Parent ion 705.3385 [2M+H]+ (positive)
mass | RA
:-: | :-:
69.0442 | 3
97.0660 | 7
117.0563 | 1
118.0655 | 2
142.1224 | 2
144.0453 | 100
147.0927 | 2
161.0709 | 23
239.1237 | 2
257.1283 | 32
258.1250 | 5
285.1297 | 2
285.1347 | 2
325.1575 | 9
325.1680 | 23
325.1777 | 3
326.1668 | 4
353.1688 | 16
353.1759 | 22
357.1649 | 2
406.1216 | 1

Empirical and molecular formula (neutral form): C18H20N6O2. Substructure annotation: amide, alcohol, benzene ring, imidazole. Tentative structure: O=C(NC1CC(Cn2ccnc2)CC1O)c1ccc(-n2ccnn2)cc1. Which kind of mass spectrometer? Bruker timsTOF Pro 2. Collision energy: 60 eV. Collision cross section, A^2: 255.0.
